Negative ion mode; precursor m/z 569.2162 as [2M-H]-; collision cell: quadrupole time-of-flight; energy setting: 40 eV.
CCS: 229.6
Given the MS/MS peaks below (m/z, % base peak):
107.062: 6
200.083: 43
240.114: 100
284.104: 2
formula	C15H15N3O3
fragments	240.114 C14H14N3O-; 200.083 C11H10N3O-; 107.062 C6H7N2-
smiles	O=C(O)Cc1cccc(NC(=O)c2cnn(C3CC3)c2)c1
